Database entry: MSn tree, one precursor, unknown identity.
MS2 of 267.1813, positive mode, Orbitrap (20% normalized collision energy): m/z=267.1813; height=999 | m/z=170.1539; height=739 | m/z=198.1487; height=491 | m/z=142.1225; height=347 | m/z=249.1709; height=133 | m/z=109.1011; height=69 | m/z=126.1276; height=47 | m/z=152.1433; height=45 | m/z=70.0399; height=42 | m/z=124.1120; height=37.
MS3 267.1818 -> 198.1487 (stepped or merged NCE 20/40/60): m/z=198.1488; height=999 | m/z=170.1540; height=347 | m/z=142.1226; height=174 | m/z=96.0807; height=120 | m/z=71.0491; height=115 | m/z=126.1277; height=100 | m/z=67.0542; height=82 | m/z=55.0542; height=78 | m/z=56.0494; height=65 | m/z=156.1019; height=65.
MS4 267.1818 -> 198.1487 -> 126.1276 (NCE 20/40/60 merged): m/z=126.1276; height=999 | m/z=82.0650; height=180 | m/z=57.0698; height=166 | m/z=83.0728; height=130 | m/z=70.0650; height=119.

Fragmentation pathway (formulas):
C13H23N4O2+ -(C2H3N3)-> C11H20NO2+ -(C3H4O2)-> C8H16N+
Q: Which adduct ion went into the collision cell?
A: [M+H]+
Q: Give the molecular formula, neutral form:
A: C13H22N4O2
Q: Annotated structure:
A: CCCC1(CO)CCCN1C(=O)C(C)n1cncn1
